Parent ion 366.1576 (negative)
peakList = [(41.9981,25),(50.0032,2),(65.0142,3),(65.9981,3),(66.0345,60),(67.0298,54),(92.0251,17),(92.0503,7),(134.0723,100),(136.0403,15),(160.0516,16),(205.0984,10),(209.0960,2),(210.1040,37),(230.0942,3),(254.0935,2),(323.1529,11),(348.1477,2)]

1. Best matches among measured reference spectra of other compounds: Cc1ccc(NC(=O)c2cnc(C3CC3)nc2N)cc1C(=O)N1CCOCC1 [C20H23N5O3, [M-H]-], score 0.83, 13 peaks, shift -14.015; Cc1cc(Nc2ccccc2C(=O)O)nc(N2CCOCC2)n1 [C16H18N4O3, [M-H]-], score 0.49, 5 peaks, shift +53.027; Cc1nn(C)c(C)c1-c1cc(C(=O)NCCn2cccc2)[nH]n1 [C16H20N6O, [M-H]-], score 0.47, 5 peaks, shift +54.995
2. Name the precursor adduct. [M-H]-
3. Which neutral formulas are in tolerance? C13H26ClF4N3O2 (-0.2 ppm), C19H21N5O3 (+1.2 ppm), C17H23F2N5S (+1.8 ppm), C16H22FN5O4 (-1.9 ppm), C18H25NO7 (+4.8 ppm); 28 CHNOPSFCl formulas within 5 ppm
4. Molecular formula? C19H21N5O3
5. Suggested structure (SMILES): Nc1nc(C2CC2)ncc1C(=O)Nc1cccc(C(=O)N2CCOCC2)c1
6. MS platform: Orbitrap ID-X
7. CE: NCE 60%
